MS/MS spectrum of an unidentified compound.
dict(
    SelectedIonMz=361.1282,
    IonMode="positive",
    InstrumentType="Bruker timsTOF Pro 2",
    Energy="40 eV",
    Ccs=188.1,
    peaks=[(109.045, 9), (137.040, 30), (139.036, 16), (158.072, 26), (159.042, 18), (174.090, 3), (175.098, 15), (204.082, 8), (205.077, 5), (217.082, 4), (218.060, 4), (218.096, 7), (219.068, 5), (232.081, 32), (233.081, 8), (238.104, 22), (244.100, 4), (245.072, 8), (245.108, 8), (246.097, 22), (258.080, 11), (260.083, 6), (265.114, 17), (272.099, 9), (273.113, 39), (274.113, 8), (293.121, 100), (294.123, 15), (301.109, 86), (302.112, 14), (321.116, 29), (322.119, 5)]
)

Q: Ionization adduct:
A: [M+H]+
Q: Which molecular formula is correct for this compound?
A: C18H15F3N4O
Q: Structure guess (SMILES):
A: Cc1nc(-c2cccc(NC(=O)Cc3ccccc3C(F)(F)F)c2)n[nH]1
